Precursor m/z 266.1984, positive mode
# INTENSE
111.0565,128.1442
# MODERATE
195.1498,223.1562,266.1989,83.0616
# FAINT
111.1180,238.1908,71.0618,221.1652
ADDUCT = [M+H]+
NEUTRAL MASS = 265.1903
CANDIDATE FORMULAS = C10H24FN5O2 (-1.1 ppm), C11H28N3O2P (-3.0 ppm), C13H23N5O (+3.3 ppm), C12H28ClN3O (-3.6 ppm), C10H27N5OS (-9.5 ppm); 6 CHNOPSFCl formulas within 10 ppm
FORMULA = C13H23N5O
FRAGMENTS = 223.1562 C11H19N4O+; 128.1442 C8H18N+
SMILES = NCCn1cc(C(=O)NCCCC2CCCC2)nn1
NAME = 1-(2-aminoethyl)-N-(3-cyclopentylpropyl)-1H-1,2,3-triazole-4-carboxamide
INSTRUMENT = Bruker timsTOF Pro 2
COLLISION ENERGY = 20 eV
CCS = 174.2
